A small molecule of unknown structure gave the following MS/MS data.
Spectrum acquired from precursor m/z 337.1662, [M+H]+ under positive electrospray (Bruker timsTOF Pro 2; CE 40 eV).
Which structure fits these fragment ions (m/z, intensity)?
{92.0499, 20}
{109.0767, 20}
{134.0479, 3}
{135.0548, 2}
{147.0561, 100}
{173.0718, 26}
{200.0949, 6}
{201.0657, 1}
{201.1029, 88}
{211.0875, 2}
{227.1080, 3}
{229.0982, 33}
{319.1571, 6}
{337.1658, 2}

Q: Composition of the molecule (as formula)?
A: C19H20N4O2
Q: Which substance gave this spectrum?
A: 1-(1,3-benzoxazol-2-yl)-N-[(pyridin-2-yl)methyl]piperidine-4-carboxamide
Q: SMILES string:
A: O=C(NCc1ccccn1)C1CCN(c2nc3ccccc3o2)CC1
